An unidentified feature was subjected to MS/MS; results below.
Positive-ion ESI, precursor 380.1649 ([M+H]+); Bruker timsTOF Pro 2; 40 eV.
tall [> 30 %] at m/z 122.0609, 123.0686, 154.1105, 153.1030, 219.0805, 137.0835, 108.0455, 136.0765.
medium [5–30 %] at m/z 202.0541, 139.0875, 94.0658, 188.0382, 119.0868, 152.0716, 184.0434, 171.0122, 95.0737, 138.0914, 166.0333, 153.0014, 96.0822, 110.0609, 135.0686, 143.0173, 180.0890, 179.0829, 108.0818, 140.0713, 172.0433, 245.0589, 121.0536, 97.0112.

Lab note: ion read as [M+H]+, so M = 380.1649 - 1.0073 = 379.1576 Da.
formula_candidates=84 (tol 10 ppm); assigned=C18H25N3O4S; error=+2.8 ppm; rdbe=8
Fragment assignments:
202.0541 C8H12NO3S+, loss of C10H14N2O
154.1105 C8H14N2O+, loss of C10H12NO3S
153.1030 C8H13N2O+, loss of C10H13NO3S
139.0875 C7H11N2O+, loss of C11H15NO3S
137.0835 C8H11NO+, loss of C10H15N2O3S
136.0765 C8H10NO+, loss of C10H16N2O3S
123.0686 C7H9NO+, loss of C11H17N2O3S
122.0609 C7H8NO+, loss of C11H18N2O3S
108.0455 C6H6NO+, loss of C12H20N2O3S
Substructure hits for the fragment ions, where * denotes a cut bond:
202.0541 *CC1(C*)C(C(=O)NC)CCS1(=O)=O
The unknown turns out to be N8-methyl-N2-[2-(3-methylphenyl)ethyl]-5,5-dioxo-5lambda6-thia-2-azaspiro[3.4]octane-2,8-dicarboxamide; its formula is C18H25N3O4S and its SMILES is CNC(=O)C1CCS(=O)(=O)C12CN(C(=O)NCCc1cccc(C)c1)C2.
